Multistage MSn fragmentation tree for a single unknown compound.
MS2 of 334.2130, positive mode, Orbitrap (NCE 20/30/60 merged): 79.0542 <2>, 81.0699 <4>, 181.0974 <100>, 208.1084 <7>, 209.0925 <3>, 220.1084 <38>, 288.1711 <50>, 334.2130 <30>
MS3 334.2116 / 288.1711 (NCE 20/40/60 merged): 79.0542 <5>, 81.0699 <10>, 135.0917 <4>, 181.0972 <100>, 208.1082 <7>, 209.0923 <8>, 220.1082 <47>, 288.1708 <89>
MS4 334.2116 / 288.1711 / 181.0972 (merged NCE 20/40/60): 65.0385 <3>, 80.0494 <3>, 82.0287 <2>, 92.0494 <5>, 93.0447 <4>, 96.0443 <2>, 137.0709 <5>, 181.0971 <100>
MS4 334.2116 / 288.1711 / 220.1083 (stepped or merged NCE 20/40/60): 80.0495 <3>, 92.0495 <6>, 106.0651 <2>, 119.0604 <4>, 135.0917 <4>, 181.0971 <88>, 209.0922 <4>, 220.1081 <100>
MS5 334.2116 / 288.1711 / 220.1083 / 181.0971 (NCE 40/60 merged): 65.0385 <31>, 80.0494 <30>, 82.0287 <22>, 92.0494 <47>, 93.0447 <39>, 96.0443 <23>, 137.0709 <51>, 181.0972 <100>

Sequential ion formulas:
C18H28N3O3+, minus C2H6O gives C16H22N3O2+, minus C5H8 gives C11H14N3O2+, minus C2HN gives C9H13N2O2+
Q: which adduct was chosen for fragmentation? [M+H]+
Give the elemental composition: C18H27N3O3
Write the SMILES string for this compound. CCOC1(C)CCN(C(=O)c2cc(N3CCOCC3)ccn2)CC1
